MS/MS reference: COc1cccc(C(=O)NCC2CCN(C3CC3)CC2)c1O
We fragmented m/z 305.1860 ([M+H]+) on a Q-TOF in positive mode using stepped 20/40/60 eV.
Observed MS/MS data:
+++ [> 30 %]:
138.1281 [C9H16N+],151.0393 [C8H7O3+],305.1864 [C17H25N2O3+]
++ [5–30 %]:
98.0966 [C6H12N+],108.0207 [C6H4O2+],136.0158 [C7H4O3+],155.1545 [C9H19N2+]
CCS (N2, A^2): 171.8
